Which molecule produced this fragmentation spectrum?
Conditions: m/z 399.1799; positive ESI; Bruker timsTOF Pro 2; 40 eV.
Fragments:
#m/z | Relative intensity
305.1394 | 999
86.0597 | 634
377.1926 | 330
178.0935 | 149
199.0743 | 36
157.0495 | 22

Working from [M+Na]+: M = 399.1799 - 22.9892 = 376.1907 Da.
Formula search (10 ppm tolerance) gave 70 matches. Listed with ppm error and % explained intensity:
C15H24N10S +0.2 ppm, 85%
C17H27F3N4S -0.5 ppm, 85%
C16H30Cl2N6 -0.6 ppm, 85%
C22H24N4O2 +2.0 ppm, 85%
C17H25ClN8 +4.3 ppm, 85%
Fragments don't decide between C22H24N4O2 and C15H24N10S here. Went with C22H24N4O2 (+2.0 ppm, RDBE 13).
Main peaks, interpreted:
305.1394 C18H17N4O+, loss of C4H7NaO
86.0597 C4H8NO+, loss of C18H16N3NaO
Best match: 1-(1-methyl-1H-pyrazol-4-yl)-3-{[2-methyl-3-(phenoxymethyl)phenyl]amino}pyrrolidin-2-one (C22H24N4O2), SMILES Cc1c(COc2ccccc2)cccc1NC1CCN(c2cnn(C)c2)C1=O
